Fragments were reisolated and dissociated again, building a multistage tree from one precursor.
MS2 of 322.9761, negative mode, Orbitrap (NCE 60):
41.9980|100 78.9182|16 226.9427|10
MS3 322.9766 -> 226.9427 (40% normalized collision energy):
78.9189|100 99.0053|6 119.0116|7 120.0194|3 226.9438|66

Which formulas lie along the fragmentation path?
C9H7BrF3N4O- -(C4H4N2O)-> C5H3BrF3N2-
Question: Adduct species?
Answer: [M-H]-
Question: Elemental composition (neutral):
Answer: C9H8BrF3N4O
Question: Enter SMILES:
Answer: Cc1c(Br)c(C(F)(F)F)nn1CC(=O)NCC#N
